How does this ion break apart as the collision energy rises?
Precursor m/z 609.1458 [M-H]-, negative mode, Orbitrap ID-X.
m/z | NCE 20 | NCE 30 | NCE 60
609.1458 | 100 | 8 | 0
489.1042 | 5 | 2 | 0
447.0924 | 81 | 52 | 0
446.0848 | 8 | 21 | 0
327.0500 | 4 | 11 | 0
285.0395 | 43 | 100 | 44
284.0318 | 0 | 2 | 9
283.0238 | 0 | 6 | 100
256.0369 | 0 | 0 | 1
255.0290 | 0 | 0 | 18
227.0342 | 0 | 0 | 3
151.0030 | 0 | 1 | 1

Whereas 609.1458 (C27H29O16-) is the most intense fragment under gentle conditions, 283.0238 (C15H7O6-) prevails under harsh ones.
Fragments	447.0924 C21H19O11-; 446.0848 C21H18O11-; 327.0500 C17H11O7-; 285.0395 C15H9O6-; 283.0238 C15H7O6-; 255.0290 C14H7O5-
Formula	C27H30O16
Class	Phenylpropanoids and polyketides / Flavonoids
Smiles	O=c1c(OC2OC(CO)C(O)C(O)C2O)c(-c2ccc(O)cc2)oc2cc(OC3OC(CO)C(O)C(O)C3O)cc(O)c12
Name	Kaempferol 3,7-diglucoside
